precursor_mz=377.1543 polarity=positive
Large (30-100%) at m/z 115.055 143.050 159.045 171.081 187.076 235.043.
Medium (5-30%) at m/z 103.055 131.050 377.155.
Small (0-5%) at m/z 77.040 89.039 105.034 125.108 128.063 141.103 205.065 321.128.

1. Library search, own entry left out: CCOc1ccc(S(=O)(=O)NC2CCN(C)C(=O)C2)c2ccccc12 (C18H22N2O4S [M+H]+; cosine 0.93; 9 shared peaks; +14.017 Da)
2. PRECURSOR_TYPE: [M+H]+
3. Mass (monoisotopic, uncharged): 376.1457
4. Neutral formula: C19H24N2O4S
5. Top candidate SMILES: CCOc1ccc(S(=O)(=O)NC2CCN(C(=O)CC)C2)c2ccccc12
6. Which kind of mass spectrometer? Bruker timsTOF Pro 2
7. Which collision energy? 20/40/60 eV combined
